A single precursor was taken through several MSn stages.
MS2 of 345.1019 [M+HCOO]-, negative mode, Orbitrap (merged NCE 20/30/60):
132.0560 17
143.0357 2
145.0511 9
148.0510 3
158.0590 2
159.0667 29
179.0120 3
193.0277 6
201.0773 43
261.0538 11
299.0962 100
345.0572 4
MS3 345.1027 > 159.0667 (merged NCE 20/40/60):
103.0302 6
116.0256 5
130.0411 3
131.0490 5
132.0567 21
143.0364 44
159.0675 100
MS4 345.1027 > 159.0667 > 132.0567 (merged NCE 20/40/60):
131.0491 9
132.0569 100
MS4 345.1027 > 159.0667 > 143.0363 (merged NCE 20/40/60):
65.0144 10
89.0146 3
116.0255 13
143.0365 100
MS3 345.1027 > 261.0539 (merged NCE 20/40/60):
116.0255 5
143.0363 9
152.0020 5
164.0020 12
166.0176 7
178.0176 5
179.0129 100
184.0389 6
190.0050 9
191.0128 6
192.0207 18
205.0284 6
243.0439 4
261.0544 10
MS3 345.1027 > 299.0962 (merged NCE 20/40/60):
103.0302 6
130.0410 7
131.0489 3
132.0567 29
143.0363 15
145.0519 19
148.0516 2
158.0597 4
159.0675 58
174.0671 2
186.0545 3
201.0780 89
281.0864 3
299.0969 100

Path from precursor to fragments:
C16H17N4O3S- -(C8H10O3S)-> C8H7N4- -(CHN)-> C7H6N3-
C16H17N4O3S- -(C8H10O3S)-> C8H7N4- -(CH4)-> C7H3N4-
C16H17N4O3S- -(CH2O2)-> C15H15N4OS-
FORMULA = C15H16N4OS
SMILES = CC(O)(CNc1ncnc2cnccc12)Cc1ccsc1
